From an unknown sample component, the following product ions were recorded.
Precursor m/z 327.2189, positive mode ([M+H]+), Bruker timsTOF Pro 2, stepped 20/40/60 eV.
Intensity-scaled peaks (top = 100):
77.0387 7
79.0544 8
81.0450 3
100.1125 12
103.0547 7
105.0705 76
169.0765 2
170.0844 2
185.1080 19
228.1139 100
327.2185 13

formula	C19H26N4O
smiles	O=C(NCc1nccn1CCc1ccccc1)N1CCCCCC1
name	N-{[1-(2-phenylethyl)-1H-imidazol-2-yl]methyl}azepane-1-carboxamide
